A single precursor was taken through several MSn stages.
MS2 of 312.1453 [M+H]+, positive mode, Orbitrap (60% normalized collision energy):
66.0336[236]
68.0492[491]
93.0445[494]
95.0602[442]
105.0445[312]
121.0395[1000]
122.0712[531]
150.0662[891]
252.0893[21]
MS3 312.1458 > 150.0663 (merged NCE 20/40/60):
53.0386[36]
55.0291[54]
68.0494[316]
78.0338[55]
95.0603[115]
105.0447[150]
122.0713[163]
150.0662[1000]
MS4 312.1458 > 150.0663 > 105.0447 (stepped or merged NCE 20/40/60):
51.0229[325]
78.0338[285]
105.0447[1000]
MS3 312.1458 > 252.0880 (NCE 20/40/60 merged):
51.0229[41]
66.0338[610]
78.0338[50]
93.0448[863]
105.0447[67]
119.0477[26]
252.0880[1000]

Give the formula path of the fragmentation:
C16H18N5O2+ -(C9H10N2O)-> C7H8N3O+ -(CH3NO)-> C6H5N2+
C16H18N5O2+ -(C3H8O)-> C13H10N5O+
formula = C16H17N5O2
smiles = CC(C)n1nc(-c2ccco2)cc1NC(=O)Cc1cncnc1
name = N-[3-(furan-2-yl)-1-(propan-2-yl)-1H-pyrazol-5-yl]-2-(pyrimidin-5-yl)acetamide
